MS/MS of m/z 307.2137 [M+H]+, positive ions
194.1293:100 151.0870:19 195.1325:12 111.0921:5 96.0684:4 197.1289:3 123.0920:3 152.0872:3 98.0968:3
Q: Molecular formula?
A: C16H26N4O2
Q: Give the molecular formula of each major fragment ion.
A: 197.1289 C10H17N2O2+, 194.1293 C10H16N3O+, 151.0870 C8H11N2O+, 111.0921 C6H11N2+, 96.0684 C5H8N2+
Q: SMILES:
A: CC(NC(=O)Cn1ccnc1C(C)C)C(=O)N1CCCCC1
Q: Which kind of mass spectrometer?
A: Bruker timsTOF Pro 2
Q: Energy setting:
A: 40 eV
Q: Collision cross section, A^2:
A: 179.2
